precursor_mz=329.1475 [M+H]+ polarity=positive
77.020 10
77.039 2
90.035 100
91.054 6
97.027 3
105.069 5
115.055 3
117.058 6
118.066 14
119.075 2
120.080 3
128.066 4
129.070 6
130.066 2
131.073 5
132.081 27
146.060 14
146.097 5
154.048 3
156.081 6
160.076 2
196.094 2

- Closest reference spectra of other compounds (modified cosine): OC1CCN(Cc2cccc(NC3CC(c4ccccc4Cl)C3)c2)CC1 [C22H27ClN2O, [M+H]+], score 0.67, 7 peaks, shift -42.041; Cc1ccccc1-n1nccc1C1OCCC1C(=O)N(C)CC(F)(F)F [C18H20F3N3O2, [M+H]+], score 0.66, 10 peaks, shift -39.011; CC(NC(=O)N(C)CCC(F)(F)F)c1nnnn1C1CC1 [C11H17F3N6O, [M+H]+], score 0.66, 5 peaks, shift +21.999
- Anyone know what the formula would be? C16H19F3N2O2
- MS2 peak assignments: 156.081 C11H10N+; 146.060 C9H8NO+; 132.081 C9H10N+; 129.070 C10H9+; 118.066 C5H9FNO+; 117.058 C5H8FNO+; 91.054 C7H7+; 77.020 C3H3F2+
- Diagnostic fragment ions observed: 91.054 = benzyl/tropylium
- Number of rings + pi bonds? 7
- Molecular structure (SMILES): CN(CCC(F)(F)F)C(=O)CCCc1ccc2c(c1)CC(=O)N2
- Instrument: Bruker timsTOF Pro 2
- Collision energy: 60 eV
- CCS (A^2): 171.7
